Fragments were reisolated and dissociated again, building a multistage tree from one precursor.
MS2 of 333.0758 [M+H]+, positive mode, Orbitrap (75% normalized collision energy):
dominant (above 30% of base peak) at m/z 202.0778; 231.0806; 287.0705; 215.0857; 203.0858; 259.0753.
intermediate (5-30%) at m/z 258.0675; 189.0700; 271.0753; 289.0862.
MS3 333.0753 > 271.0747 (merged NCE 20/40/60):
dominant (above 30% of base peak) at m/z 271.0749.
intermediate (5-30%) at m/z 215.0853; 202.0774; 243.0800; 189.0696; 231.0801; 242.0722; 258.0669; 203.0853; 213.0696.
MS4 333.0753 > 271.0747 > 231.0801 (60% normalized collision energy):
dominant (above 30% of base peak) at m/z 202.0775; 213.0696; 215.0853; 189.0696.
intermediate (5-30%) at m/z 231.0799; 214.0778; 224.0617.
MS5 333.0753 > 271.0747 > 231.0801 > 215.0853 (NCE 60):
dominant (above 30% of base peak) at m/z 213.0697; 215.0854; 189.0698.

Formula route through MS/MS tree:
C20H13O5+ -(CH2O3)-> C19H11O2+ -(C2O)-> C17H11O+ -(O)-> C17H11+
What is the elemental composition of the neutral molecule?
C20H12O5
Into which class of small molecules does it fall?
1-benzopyrans
Annotation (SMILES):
c1cccc2c1C1(OC2=O)c2ccc(O)cc2Oc2cc(O)ccc21
Name:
fluorescein
